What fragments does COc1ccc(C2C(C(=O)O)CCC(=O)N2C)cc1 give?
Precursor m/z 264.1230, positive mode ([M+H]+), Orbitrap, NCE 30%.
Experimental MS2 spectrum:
strong (>30%): 147.0803 [C10H11O+] 173.0598 [C11H9O2+]
medium (5-30%): 121.0646 [C8H9O+] 135.0439 [C8H7O2+] 215.0706 [C13H11O3+] 220.1336 [C13H18NO2+]
weak (<5%): 130.0860 [C6H12NO2+] 204.1020 [C12H14NO2+] 218.1178 [C13H16NO2+] 246.1127 [C14H16NO3+]
